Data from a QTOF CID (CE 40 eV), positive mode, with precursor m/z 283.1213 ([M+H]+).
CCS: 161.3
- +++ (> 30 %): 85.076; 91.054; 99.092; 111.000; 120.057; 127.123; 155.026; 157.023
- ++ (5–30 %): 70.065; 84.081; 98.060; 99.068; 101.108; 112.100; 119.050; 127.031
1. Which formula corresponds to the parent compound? C14H19ClN2O2
2. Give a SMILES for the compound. CC1CN(C(=O)C(C)Oc2ccccc2Cl)CCN1
